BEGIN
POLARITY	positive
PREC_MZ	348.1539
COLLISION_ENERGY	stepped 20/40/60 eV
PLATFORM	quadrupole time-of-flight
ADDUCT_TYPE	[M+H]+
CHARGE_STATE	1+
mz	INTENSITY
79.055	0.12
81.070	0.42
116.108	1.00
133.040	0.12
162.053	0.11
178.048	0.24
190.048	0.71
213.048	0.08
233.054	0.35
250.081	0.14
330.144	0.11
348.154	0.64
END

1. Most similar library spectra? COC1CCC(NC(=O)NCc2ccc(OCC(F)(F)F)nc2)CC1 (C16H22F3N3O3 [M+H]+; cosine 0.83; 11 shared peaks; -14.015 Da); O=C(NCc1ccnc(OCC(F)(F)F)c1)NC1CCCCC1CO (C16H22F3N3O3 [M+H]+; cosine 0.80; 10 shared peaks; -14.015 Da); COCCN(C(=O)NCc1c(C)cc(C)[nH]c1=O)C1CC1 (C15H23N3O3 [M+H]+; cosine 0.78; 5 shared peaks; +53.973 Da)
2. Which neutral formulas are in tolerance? C11H22N7O4P (-1.3 ppm), C15H20F3N3O3 (+2.7 ppm), C8H23F2N9S2 (-5.7 ppm), C10H18F5N7O (-7.7 ppm), C12H22ClF4N5 (-9.7 ppm); 62 CHNOPSFCl formulas within 10 ppm
3. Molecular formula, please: C15H20F3N3O3
4. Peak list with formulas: 233.054 C9H8F3N2O2+; 190.048 C8H7F3NO+; 178.048 C7H7F3NO+; 116.108 C6H14NO+; 81.070 C6H9+
5. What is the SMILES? O=C(NCc1ccc(OCC(F)(F)F)nc1)NC1CCC(CO)C1
